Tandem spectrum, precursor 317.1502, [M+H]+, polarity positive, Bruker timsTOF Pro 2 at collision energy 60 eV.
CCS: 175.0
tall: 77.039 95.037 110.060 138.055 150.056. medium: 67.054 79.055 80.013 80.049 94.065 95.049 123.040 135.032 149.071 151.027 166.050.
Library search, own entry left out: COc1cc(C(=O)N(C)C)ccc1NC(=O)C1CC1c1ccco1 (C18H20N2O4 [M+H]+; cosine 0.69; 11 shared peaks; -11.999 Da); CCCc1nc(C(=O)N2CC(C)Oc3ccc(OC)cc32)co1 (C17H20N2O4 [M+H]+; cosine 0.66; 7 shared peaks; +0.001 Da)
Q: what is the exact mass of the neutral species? 316.1423
So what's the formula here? C17H20N2O4
Which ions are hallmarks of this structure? 77.039 = phenyl
Putative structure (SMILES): CCOc1ccc(OC)cc1NC(=O)c1noc2c1CCCC2
